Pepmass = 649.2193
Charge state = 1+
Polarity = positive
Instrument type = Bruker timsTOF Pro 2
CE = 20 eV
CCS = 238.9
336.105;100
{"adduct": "[2M+Na]+", "neutral_mass": "313.1148", "formula": "C15H20FNO3S", "precursor_ion": "C30H40F2N2NaO6S2+"}
